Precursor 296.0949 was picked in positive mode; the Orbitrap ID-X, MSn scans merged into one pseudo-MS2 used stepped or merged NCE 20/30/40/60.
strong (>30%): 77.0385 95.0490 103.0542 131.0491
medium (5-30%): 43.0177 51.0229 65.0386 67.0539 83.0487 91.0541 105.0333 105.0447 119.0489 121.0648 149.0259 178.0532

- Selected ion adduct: [M+H-H2O]+
- Candidate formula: C14H19NO5S
- Annotated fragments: 131.0491 C9H7O+, 105.0333 C7H5O+, 103.0542 C8H7+, 95.0490 C6H7O+, 77.0385 C6H5+
- SMILES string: O=C(O)c1ccc(CCNS(=O)(=O)CC2CCCO2)cc1
